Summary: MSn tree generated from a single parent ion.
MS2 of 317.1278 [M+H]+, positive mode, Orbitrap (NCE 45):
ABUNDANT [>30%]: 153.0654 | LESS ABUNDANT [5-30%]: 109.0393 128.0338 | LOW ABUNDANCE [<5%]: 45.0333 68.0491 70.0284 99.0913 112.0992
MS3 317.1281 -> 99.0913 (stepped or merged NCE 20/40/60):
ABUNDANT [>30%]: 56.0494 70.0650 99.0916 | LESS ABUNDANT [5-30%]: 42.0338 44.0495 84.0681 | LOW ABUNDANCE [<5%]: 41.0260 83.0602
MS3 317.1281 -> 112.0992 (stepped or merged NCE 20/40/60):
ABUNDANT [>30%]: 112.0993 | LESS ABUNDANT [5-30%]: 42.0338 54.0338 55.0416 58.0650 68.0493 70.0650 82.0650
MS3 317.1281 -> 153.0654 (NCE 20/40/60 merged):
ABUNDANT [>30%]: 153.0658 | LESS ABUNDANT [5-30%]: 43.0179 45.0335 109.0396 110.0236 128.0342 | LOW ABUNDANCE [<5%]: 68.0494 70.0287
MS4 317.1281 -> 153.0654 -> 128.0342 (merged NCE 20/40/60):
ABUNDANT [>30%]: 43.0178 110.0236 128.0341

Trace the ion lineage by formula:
C12H21N4O4S+ -(C7H10N2O4S)-> C5H11N2+
C12H21N4O4S+ -(C6H9N2O4S)-> C6H12N2+
C12H21N4O4S+ -(C5H12N2O2S)-> C7H9N2O2+
Formula: C12H20N4O4S
Smiles: Cc1cc(C(=O)NCCN2CCN(S(C)(=O)=O)CC2)no1
